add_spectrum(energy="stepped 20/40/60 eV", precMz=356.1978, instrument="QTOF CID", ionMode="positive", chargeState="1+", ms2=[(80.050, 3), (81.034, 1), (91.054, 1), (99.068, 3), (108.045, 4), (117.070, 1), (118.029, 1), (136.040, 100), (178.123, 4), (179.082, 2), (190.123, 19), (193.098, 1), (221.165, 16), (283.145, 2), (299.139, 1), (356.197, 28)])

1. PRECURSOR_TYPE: [M+H]+
2. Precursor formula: C20H26N3O3+
3. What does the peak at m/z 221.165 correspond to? C13H21N2O+
4. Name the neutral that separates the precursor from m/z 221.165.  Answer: C7H5NO2
5. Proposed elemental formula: C20H25N3O3
6. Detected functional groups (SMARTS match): amide, tertiary amine, benzene ring, pyridine, morpholine
7. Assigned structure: Cc1cc(=O)[nH]cc1C(=O)N(C)CC1OCCN(C)C1c1ccccc1
8. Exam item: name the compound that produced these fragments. N,4-dimethyl-N-{[(2S,3S)-4-methyl-3-phenylmorpholin-2-yl]methyl}-6-oxo-1,6-dihydropyridine-3-carboxamide
